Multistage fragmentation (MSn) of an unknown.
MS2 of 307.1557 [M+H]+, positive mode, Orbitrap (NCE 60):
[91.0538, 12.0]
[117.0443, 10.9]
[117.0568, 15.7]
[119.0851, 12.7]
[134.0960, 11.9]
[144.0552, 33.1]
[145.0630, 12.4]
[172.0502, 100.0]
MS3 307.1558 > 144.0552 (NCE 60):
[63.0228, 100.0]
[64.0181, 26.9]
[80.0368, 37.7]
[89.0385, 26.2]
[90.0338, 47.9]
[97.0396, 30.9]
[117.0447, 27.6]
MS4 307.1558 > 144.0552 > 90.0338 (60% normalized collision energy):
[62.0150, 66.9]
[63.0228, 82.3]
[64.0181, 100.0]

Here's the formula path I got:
C18H19N4O+ -(C10H13NO)-> C8H6N3+ -(C2H2N2)-> C6H4N+
Provide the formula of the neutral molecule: C18H18N4O. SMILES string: O=C(Nc1c(C)cc(C)cc1C)c1ccc(-n2cccn2)nc1.
